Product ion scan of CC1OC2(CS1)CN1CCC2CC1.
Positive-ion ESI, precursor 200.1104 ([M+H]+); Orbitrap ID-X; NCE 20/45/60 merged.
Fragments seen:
strong (>30%): 200.1102
medium (5-30%): 126.0911 156.0838
weak (<5%): 44.0494 56.0493 79.0540 82.0649 93.0696 108.0805 109.0884
